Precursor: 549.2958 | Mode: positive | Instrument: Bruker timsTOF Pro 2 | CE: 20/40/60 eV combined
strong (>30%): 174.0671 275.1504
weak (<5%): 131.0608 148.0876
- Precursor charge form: [2M+H]+
- Monoisotopic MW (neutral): 274.1430
- Which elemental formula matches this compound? C14H18N4O2
- Which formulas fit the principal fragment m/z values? 275.1504 C14H19N4O2+, 174.0671 C9H8N3O+
- Contained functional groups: urea; pyridine; imidazole
- Compound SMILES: O=C(NCc1ccn2ccnc2c1)NC1CCCOC1
